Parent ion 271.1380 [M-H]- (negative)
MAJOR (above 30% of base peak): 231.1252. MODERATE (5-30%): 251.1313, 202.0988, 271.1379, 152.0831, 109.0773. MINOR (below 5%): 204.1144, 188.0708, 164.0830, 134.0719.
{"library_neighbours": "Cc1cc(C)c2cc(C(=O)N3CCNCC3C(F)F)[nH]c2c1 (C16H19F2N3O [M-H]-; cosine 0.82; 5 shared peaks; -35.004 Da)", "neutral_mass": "272.1449", "candidate_formulas": "C12H18F2N4O (+1.5 ppm), C9H19F3N4O2 (-2.7 ppm), C11H23ClF2N2O (-5.2 ppm), C15H17FN4 (+5.7 ppm), C11H22F2O5 (+6.4 ppm); 10 CHNOPSFCl formulas within 10 ppm", "formula": "C12H18F2N4O", "fragments": "251.1313 C12H16FN4O-; 231.1252 C12H15N4O-; 202.0988 C11H12N3O-", "smiles": "CC(C)c1cc(C(=O)NC2CNCCC2(F)F)n[nH]1", "instrument": "Bruker timsTOF Pro 2", "collision_energy": "stepped 20/40/60 eV", "ccs": "166.1"}
